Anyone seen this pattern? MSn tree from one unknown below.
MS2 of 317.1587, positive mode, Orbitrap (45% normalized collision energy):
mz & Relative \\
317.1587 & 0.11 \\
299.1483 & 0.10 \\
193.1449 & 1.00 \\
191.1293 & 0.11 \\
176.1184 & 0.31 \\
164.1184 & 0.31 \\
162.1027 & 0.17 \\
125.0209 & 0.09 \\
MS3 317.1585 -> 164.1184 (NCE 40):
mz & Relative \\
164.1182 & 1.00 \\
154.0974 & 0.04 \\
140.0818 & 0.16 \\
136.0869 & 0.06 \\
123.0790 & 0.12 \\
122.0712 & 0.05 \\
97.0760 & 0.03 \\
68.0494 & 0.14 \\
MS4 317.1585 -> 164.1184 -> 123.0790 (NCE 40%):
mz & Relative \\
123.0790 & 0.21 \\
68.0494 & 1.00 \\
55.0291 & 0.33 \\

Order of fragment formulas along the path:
C14H20F3N4O+ -(C5H6F3NO)-> C9H14N3+ -(C3H5)-> C6H9N3+
PRECURSOR_TYPE: [M+H]+
Neutral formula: C14H19F3N4O
Top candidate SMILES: O=C(CCC(F)(F)F)N1CCCC(c2n[nH]c(C3CC3)n2)C1
